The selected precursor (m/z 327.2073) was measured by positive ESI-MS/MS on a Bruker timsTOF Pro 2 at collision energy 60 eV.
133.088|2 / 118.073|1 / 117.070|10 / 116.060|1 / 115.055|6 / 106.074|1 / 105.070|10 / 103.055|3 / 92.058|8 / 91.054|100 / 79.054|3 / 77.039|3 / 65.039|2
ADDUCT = [M+H]+
FORMULA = C20H26N2O2
PRECURSOR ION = C20H27N2O2+
FRAGMENTS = 117.070 C9H9+; 115.055 C9H7+; 105.070 C8H9+; 91.054 C7H7+
DIAGNOSTIC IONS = 91.054 = benzyl/tropylium, 77.039 = phenyl
SMILES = COCC(Cc1ccccc1)N(C)C(=O)NCc1cccc(C)c1
